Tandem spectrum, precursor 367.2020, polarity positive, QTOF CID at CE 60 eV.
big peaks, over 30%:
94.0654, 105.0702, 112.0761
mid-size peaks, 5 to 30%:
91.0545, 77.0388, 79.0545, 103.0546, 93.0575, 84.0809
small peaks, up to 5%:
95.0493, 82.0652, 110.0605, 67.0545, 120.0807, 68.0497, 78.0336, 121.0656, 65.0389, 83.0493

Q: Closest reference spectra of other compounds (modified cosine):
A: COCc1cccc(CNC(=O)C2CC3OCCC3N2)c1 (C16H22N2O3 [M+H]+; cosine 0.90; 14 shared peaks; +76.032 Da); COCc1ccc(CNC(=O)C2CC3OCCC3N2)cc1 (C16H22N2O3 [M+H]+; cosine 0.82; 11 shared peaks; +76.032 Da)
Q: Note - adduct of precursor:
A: [M+H]+
Q: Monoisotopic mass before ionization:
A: 366.1943
Q: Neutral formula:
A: C22H26N2O3
Q: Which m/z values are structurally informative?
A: 91.0545 = benzyl/tropylium, 77.0388 = phenyl
Q: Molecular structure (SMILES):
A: O=C(NCc1cccc(COCc2ccccc2)c1)C1CC2OCCC2N1
